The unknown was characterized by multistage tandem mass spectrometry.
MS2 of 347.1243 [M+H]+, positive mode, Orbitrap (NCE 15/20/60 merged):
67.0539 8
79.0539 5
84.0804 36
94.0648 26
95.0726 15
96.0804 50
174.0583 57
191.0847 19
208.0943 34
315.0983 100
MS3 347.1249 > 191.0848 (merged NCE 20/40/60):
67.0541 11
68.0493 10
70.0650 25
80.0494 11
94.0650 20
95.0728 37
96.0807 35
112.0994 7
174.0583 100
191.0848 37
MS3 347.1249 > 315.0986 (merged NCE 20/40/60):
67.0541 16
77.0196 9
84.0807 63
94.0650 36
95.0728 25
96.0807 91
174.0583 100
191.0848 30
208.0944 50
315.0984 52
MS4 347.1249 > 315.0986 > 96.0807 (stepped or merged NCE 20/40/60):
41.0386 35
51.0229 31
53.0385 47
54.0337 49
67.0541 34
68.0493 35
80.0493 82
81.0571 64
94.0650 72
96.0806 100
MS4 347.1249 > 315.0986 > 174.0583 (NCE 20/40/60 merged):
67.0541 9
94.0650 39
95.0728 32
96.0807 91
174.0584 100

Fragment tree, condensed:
C12H22F3N2O4S+ -(C5H7F3O2)-> C7H15N2O2S+
C12H22F3N2O4S+ -(CH4O)-> C11H18F3N2O3S+ -(C5H8F3NO3S)-> C6H10N+
C12H22F3N2O4S+ -(CH4O)-> C11H18F3N2O3S+ -(C4H6F3NO)-> C7H12NO2S+
What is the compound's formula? C12H21F3N2O4S. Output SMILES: COC1(CNC(=O)CCC(F)(F)F)CCN(S(C)(=O)=O)CC1.
